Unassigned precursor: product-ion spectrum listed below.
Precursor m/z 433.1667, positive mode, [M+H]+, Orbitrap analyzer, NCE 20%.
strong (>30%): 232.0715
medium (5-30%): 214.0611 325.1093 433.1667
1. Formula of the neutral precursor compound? C24H21FN4O3
2. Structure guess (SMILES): COc1ccc(C2C3=C(CCCC3=O)Nc3c(C(=O)Nc4ccc(F)cc4)cnn32)cc1
3. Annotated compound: N-(4-FLUOROPHENYL)-9-(4-METHOXYPHENYL)-8-OXO-4H,5H,6H,7H,8H,9H-PYRAZOLO[3,2-B]QUINAZOLINE-3-CARBOXAMIDE
